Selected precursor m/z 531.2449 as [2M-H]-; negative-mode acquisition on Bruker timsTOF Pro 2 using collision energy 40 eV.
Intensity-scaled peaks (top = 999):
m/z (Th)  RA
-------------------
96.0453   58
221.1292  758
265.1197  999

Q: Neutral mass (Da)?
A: 266.1267
Q: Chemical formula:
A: C13H18N2O4
Q: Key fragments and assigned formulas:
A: 265.1197 C13H17N2O4-; 221.1292 C12H17N2O2-; 96.0453 C5H6NO-
Q: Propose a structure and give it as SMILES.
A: Cc1noc(C)c1C(=O)N1CC(C(=O)O)CCC1C
